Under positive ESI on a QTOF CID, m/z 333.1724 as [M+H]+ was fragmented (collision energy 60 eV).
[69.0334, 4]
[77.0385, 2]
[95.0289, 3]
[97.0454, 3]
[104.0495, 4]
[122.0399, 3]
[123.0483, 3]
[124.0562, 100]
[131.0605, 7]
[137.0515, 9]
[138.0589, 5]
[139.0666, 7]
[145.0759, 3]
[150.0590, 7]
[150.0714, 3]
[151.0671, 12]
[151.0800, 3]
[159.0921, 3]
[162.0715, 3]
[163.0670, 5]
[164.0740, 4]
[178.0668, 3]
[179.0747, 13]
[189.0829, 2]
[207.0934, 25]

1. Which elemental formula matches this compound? C17H21FN4O2
2. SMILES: CC(C)(C)c1noc(CNc2cc(N3CCCC3=O)ccc2F)n1
